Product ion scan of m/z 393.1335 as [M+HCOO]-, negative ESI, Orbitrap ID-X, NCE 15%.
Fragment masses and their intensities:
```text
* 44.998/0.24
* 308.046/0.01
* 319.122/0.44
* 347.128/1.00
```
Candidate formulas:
C17H21ClN4O2 (0.0 ppm), C15H22F6S (+1.9 ppm), C11H22F2N2O8 (+2.5 ppm); 41 CHNOPSFCl formulas within 5 ppm
Assigned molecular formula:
C17H21ClN4O2
How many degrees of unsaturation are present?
9
Structure, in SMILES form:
COc1cc(-c2cn(CC(=O)NC3CCCCC3)nn2)ccc1Cl
Name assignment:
2-[4-(4-chloro-3-methoxyphenyl)-1H-1,2,3-triazol-1-yl]-N-cyclohexylacetamide
